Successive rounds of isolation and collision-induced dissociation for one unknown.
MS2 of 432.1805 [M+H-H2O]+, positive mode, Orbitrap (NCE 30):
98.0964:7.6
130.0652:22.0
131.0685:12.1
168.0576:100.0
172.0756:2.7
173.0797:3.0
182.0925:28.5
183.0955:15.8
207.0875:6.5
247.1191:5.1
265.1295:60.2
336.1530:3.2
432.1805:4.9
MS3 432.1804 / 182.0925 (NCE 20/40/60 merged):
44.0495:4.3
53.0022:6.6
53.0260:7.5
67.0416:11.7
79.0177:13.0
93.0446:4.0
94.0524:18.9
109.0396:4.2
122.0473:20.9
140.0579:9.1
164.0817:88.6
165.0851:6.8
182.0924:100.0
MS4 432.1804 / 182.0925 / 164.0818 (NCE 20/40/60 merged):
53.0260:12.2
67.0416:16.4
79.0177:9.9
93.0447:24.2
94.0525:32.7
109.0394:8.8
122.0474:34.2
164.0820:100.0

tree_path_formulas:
C21H27ClN5O3+, minus C13H15ClN2O gives C8H12N3O2+, minus H2O gives C8H10N3O+
formula: C21H28ClN5O4
smiles: c1cc(Cl)cc(C(C)(O)CNC(=O)Nc2cnn(CC(=O)N3CC(C)OC(C)C3)c2)c1
